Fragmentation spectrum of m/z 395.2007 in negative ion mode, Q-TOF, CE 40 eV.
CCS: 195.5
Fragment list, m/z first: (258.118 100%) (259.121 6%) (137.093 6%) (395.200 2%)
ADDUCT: [M-H]-
FORMULA: C20H32N2O4S
SMILES: O1C(C)(C)CN(S(=O)(=O)Cc2cc(C(C)(C)C)on2)CC12CC1CCC2C1
